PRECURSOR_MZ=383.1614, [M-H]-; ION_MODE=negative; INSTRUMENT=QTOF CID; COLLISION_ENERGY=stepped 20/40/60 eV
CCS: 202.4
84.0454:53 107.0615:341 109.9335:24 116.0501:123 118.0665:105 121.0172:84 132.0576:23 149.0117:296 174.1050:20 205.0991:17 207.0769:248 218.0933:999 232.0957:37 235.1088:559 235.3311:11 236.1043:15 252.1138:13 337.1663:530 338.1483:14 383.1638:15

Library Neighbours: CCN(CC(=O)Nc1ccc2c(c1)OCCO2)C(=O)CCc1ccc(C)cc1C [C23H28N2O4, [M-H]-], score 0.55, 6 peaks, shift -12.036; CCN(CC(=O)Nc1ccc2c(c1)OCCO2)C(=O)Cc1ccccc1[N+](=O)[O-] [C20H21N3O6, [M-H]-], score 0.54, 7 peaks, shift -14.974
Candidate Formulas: C21H24N2O5 (+0.4 ppm), C14H30ClN4O4P (-1.7 ppm), C17H34ClO3PS (+8.3 ppm), C14H24ClF3N6O (+9.0 ppm); 95 CHNOPSFCl formulas within 10 ppm
Formula: C21H24N2O5
Fragments: 235.1088 C12H15N2O3-; 218.0933 C13H14O3-; 149.0117 C7H3NO3-
Smiles: C(C)N(CC(=O)Nc1ccc2c(c1)OCCO2)C(=O)Cc1ccc(OC)cc1
